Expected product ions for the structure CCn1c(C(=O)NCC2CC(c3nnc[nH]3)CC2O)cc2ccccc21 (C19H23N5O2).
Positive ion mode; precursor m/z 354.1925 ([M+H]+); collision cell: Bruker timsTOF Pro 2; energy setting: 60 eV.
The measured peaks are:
mz,intensity,formula
172.076,319,C11H10NO+
154.066,999,C11H8N+
146.096,69,C10H12N+
144.081,673,C10H10N+
143.073,250,C10H9N+
128.052,95,
127.055,104,C10H7+
118.066,232,C8H8N+
117.064,316,
116.050,128,C8H6N+
115.054,202,C9H7+
91.054,222,
